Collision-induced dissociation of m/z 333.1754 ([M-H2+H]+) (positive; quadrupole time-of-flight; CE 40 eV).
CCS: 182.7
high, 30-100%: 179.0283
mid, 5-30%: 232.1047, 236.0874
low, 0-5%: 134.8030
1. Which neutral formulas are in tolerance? C12H21F3N8 (-1.1 ppm), C15H31N2O2PS (-1.8 ppm), C11H25F3N4O4 (+2.9 ppm), C17H26N4OS (+3.1 ppm), C11H26ClF3N6 (-6.5 ppm); 29 CHNOPSFCl formulas within 10 ppm
2. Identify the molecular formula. C17H26N4OS
3. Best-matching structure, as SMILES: Cc1nn(C)c2sc(C(=O)NCC(C)N3CCC(C)CC3)cc12
